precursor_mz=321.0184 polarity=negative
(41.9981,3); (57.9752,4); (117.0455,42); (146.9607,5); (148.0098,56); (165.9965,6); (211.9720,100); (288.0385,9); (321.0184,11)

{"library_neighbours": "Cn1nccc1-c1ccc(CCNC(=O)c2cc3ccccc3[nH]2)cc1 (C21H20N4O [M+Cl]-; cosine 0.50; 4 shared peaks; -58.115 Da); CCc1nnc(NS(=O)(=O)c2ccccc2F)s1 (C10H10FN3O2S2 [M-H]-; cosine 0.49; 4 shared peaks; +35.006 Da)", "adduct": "[M-H]-", "neutral_mass": "322.0246", "candidate_formulas": "C13H7F5O4 (-2.4 ppm), C11H8Cl2N8 (+2.4 ppm), C14H11FN2O2S2 (+3.3 ppm), C9H4ClFN10O (+4.6 ppm); 50 CHNOPSFCl formulas within 5 ppm", "formula": "C14H11FN2O2S2", "fragments": "211.9720 C7H4N2O2S2-, 165.9965 C7H4NO2S-, 148.0098 C7H4N2S-, 117.0455 C7H5N2-, 57.9752 CNS-", "smiles": "O=S1(=O)N=C(SCc2ccc(F)cc2)Nc2ccccc21", "instrument": "Orbitrap ID-X", "collision_energy": "NCE 45"}
